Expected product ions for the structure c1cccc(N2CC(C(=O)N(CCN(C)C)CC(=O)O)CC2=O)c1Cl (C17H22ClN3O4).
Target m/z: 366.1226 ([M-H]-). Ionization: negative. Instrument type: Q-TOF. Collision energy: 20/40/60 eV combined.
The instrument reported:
strong (>30%): 183.1133 322.1333 366.1224
medium (5-30%): 112.0398 145.0981 169.1340 192.0229
weak (<5%): 98.0609 126.0105 150.0098 220.0162 348.1121
